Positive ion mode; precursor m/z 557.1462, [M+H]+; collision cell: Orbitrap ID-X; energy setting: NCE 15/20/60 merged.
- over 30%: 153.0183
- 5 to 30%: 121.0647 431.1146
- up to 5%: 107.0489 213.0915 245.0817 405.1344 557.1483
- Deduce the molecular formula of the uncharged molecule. C31H24O10
- What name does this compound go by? Sikokianin C
- Putative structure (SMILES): COc1ccc(C2Oc3cc(O)cc(O)c3C(=O)C2C2C(=O)c3c(O)cc(O)cc3OC2c2ccc(O)cc2)cc1
- In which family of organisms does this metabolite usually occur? Thymelaeaceae
